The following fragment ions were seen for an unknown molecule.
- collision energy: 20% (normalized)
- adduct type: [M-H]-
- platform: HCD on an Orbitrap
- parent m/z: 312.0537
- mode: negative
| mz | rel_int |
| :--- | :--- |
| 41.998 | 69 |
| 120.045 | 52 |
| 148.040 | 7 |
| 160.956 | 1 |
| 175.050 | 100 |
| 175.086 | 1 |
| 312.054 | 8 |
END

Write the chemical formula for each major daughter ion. 120.045 C7H6NO-, 41.998 CNO-. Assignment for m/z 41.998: CNO-. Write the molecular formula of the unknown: C16H12ClN3O2. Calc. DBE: 12. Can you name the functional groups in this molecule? amide, benzene ring, aryl chloride. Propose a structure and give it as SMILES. O=C(NCc1nc(-c2ccc(Cl)cc2)no1)c1ccccc1. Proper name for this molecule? N-{[3-(4-chlorophenyl)-1,2,4-oxadiazol-5-yl]methyl}benzamide.
